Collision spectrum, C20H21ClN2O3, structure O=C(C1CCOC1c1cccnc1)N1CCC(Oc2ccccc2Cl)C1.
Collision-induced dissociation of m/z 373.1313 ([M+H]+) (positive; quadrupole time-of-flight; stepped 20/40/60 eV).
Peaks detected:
SHORT: [108.045	120.045	121.053	150.092	153.011	196.017	224.048]
MEDIUM: [148.076	176.071	205.098	245.129]
TALL: [373.132]
